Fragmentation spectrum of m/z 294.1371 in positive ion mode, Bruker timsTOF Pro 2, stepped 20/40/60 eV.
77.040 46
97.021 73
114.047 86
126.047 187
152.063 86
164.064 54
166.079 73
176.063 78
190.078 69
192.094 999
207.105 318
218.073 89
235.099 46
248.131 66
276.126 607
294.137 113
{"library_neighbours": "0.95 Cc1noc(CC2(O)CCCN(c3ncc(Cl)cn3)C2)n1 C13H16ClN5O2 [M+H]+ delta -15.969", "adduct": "[M+H]+", "formula": "C13H16FN5O2", "groups": "alcohol, piperidine, pyrimidine, aryl fluoride", "smiles": "Cc1noc(CC2(O)CCCN(c3ncc(F)cn3)C2)n1"}
